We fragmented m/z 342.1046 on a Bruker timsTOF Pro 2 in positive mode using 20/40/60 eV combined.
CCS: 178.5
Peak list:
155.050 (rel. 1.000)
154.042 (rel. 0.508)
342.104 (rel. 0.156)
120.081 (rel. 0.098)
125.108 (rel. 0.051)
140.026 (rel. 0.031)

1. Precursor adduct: [M+H]+
2. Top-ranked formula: C15H20ClN3O2S
3. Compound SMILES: Cc1ccc(N(C)S(=O)(=O)c2cn(CC(C)C)cn2)cc1Cl
